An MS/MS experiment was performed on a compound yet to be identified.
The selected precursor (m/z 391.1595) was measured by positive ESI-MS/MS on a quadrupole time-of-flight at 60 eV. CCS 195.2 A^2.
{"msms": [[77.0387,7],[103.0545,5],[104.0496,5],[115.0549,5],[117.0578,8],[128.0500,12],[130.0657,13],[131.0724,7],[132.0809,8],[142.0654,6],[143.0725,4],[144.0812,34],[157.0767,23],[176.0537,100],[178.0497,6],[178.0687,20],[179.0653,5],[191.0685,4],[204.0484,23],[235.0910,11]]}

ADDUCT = [M+H]+
FORMULA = C22H22N4OS
SMILES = n1cc(CN(C)C(=O)c2sc3nc(C)cc(C)c3c2C)cn1-c1ccccc1
